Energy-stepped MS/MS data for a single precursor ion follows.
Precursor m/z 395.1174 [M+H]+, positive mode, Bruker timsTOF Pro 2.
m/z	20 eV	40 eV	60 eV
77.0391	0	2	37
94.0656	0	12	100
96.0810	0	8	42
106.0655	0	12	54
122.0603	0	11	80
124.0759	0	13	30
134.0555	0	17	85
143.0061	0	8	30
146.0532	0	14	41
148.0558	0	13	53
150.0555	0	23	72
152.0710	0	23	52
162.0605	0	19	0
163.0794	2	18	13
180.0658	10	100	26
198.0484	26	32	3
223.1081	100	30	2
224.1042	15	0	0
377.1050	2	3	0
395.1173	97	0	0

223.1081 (C11H15N2O3+) is most intense at low collision energy but is overtaken by 94.0656 (C6H8N+) at high collision energy.
- Give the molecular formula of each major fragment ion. 223.1081 C11H15N2O3+, 198.0484 C10H10ClFN+, 180.0658 C9H10NO3+, 163.0794 C10H10FN+, 152.0710 C8H10NO2+, 150.0555 C8H8NO2+, 148.0558 C9H7FN+, 146.0532 C10H7F+
- Determine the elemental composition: C19H20ClFN2O4
- Structure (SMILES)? O=C(c1coc(C2CCOCC2)n1)N1CCOC(c2ccc(F)c(Cl)c2)C1
